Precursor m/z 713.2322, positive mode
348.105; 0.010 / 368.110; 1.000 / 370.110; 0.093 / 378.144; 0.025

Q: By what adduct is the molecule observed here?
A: [2M+Na]+
Q: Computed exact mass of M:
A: 345.1210
Q: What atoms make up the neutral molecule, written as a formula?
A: C16H21F2NO3S
Q: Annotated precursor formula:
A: C32H42F4N2NaO6S2+
Q: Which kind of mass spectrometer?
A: Bruker timsTOF Pro 2
Q: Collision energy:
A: 40 eV
Q: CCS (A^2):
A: 253.0
